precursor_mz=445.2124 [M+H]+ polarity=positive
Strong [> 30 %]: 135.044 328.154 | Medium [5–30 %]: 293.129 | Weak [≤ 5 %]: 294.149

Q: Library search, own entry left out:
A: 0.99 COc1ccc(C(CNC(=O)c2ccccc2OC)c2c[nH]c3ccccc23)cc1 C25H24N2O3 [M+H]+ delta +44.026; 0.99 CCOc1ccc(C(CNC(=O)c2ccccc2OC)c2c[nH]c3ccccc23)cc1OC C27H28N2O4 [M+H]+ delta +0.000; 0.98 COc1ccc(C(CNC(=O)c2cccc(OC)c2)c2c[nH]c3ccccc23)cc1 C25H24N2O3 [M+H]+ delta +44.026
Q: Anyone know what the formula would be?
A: C27H28N2O4
Q: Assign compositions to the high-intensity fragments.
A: 328.154 C19H22NO4+; 293.129 C18H17N2O2+; 135.044 C8H7O2+
Q: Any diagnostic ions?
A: 135.044 = methylenedioxybenzyl or methoxybenzoyl
Q: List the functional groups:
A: amide; methoxy; benzene ring; indole
Q: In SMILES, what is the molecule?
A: CCOc1ccc(C(CNC(=O)c2ccc(OC)cc2)c2c[nH]c3ccccc23)cc1OC
Q: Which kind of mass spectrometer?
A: Orbitrap ID-X
Q: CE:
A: 15% (normalized)
